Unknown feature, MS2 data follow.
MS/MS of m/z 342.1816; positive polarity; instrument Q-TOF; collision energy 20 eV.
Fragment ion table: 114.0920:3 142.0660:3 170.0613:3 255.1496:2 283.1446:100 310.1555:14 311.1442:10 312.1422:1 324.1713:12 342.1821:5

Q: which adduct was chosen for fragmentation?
[M+H]+
Formula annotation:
C19H23N3O3
SMILES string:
N(C)C(=O)C1(COC)CCCN1C(=O)c1ccc2cc(C)ccc2n1
